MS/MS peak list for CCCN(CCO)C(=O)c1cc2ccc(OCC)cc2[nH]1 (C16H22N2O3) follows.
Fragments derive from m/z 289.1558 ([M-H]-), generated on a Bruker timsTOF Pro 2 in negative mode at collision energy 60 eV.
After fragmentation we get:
130.030 / 31, 131.038 / 100, 144.045 / 17, 144.052 / 3, 157.053 / 23, 158.022 / 2, 158.062 / 5, 172.076 / 8, 198.042 / 9
